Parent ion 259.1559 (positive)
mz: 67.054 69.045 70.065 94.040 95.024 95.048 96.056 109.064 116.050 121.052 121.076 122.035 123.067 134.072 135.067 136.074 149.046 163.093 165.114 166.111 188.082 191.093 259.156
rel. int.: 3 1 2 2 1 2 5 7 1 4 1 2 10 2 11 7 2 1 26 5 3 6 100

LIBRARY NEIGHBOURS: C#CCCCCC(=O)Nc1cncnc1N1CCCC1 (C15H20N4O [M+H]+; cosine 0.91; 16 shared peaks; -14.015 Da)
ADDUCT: [M+H]+
CANDIDATE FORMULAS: C14H18N4O (+2.2 ppm), C11H19FN4O2 (-2.2 ppm), C8H20F2N4O3 (-6.7 ppm), C9H18F4N4 (+7.2 ppm), C13H22O5 (+7.4 ppm); 10 CHNOPSFCl formulas within 10 ppm
FORMULA: C14H18N4O
FRAGMENTS: 191.093 C9H11N4O+; 188.082 C10H10N3O+; 165.114 C8H13N4+; 135.067 C6H7N4+; 123.067 C5H7N4+; 121.052 C5H5N4+; 96.056 C4H6N3+
NEUTRAL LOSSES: C4H9N (pyrrolidine) to 188.082
NAME: N-[4-(pyrrolidin-1-yl)pyrimidin-5-yl]cyclopent-3-ene-1-carboxamide
SMILES: O=C(Nc1cncnc1N1CCCC1)C1CC=CC1
INSTRUMENT: Bruker timsTOF Pro 2
COLLISION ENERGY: stepped 20/40/60 eV
CCS: 161.2
